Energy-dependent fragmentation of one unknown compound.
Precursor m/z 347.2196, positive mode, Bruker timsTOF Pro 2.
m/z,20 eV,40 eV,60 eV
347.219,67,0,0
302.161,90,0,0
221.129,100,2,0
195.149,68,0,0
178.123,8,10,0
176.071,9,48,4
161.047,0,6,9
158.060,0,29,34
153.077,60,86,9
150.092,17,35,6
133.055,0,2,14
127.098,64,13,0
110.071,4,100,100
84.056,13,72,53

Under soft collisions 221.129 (C12H17N2O2+) leads; under hard collisions 110.071 (C5H8N3+) leads.
adduct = [M+H]+
formula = C17H26N6O2
smiles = COc1cccc(C(CNC(=O)NC(C)c2nncn2C)N(C)C)c1
